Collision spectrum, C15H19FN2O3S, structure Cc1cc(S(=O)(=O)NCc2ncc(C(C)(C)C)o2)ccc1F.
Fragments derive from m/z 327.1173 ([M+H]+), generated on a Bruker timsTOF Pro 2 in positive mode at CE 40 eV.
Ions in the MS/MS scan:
<mz>68.0498 77.0391 79.0544 80.0500 81.0576 84.0449 94.0653 96.0811 109.0451 138.0918 173.0066</mz>
<height>0.047 0.031 0.131 0.054 0.102 0.023 0.190 1.000 0.168 0.155 0.024</height>
<ann>"" "C6H5+" "" "C5H6N+" "C5H7N+" "C4H6NO+" "C6H8N+" "C6H10N+" "C7H6F+" "C8H12NO+" "C7H6FO2S+"</ann>
